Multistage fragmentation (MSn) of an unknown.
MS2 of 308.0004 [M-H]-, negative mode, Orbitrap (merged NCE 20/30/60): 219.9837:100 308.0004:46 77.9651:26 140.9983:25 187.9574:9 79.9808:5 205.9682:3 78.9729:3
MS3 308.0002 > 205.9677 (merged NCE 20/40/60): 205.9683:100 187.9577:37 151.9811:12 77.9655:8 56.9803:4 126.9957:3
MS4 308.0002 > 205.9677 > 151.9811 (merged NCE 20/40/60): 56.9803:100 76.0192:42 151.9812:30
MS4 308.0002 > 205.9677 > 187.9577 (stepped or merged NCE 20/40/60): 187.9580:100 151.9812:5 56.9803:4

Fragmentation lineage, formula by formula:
C10H11ClNO6S- -(C4H6O3)-> C6H5ClNO3S- -(ClH3O)-> C6H2NO2S-
C10H11ClNO6S- -(C4H6O3)-> C6H5ClNO3S- -(H2O)-> C6H3ClNO2S-
Which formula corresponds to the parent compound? C10H12ClNO6S. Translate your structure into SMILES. c1(Cl)ccc(S(=O)(=O)NCC(O)C(=O)O)c(OC)c1.
